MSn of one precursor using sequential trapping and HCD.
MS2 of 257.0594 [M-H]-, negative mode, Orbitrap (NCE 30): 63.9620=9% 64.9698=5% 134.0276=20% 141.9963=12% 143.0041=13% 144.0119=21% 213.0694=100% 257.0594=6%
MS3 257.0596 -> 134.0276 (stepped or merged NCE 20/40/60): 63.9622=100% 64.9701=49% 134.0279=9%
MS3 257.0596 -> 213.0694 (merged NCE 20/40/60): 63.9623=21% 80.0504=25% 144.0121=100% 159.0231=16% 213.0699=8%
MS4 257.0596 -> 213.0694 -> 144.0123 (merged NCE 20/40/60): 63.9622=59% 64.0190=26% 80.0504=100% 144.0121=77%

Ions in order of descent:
C10H13N2O4S- -(C6H5NO2)-> C4H8NO2S-
C10H13N2O4S- -(CO2)-> C9H13N2O2S- -(C4H7N)-> C5H6NO2S-
Formula: C10H14N2O4S
Tentative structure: Cn1cc(S(=O)(=O)N2CCCC2)cc1C(=O)O
